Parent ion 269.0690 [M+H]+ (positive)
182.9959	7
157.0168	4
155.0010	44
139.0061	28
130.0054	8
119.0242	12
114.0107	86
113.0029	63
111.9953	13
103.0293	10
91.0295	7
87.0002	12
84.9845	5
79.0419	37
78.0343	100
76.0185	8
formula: C12H13ClN2O3
smiles: O=C(NC1CCCC1C(=O)O)c1ccncc1Cl
instrument: Bruker timsTOF Pro 2
collision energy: 60 eV
ccs: 163.5
